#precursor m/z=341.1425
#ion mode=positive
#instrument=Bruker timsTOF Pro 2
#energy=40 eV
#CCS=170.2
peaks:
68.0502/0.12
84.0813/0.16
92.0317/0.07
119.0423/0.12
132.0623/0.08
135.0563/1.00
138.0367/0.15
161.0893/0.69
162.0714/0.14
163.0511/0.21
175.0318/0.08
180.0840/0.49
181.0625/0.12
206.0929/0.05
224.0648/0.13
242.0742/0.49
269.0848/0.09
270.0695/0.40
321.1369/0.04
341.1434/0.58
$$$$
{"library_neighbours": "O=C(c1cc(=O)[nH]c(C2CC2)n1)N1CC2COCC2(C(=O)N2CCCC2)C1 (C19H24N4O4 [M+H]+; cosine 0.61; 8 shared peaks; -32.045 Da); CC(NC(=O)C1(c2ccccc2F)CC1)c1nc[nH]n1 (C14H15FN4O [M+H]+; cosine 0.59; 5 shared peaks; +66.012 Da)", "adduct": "[M+H]+", "formula": "C15H18F2N4O3", "fragments": "321.1369 C15H18FN4O3+; 269.0848 C11H11F2N4O2+; 161.0893 C7H11F2N2+", "smiles": "O=C(c1cc(=O)[nH]c(C2CC2)n1)N1CCCCNC(=O)C(F)(F)C1"}
